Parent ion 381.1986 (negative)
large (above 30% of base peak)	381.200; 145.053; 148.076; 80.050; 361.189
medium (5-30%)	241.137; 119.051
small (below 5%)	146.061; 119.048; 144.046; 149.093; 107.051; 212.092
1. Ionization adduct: [M-H]-
2. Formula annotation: C23H27FN2O2
3. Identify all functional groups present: amide, benzene ring, piperidine, aryl fluoride
4. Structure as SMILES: Cc1cc(C)cc(C(=O)N2CCCC(C(=O)NC(C)c3ccccc3F)C2)c1
5. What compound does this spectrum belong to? 1-(3,5-dimethylbenzoyl)-N-[1-(2-fluorophenyl)ethyl]piperidine-3-carboxamide
6. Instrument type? Bruker timsTOF Pro 2
7. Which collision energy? stepped 20/40/60 eV
8. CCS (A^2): 198.0
